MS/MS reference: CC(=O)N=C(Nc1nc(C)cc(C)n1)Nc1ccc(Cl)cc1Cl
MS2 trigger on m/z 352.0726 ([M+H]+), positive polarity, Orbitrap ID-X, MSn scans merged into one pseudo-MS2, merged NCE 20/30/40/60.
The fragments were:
MAJOR [over 30%]: 293.035 [C13H11Cl2N4+] 149.082 [C7H9N4+] 352.072 [C15H16Cl2N5O+]
MODERATE [5 to 30%]: 67.029 [C3H3N2+] 125.071 124.087 [C6H10N3+] 66.034 107.060 [C6H7N2+] 310.062 [C13H14Cl2N5+] 80.049
MINOR [up to 5%]: 42.034 [C2H4N+] 216.045 82.065 53.039
